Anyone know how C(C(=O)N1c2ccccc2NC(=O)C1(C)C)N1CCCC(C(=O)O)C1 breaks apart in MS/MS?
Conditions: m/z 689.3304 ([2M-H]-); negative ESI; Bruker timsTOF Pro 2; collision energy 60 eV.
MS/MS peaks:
major (over 30%): 140.072; 175.088. moderate (5 to 30%): 124.076; 157.077; 168.067. minor (up to 5%): 117.045.
